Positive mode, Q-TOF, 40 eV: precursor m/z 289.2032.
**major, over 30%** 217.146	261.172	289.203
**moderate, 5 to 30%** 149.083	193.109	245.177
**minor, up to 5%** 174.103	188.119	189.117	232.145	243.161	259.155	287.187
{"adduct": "[M+H]+", "formula": "C16H24N4O", "groups": "piperidine; morpholine; pyrimidine", "smiles": "c1cc(N2CCC3(CCC3)CC2)nc(N2CCOCC2)n1", "name": "7-[2-(morpholin-4-yl)pyrimidin-4-yl]-7-azaspiro[3.5]nonane"}
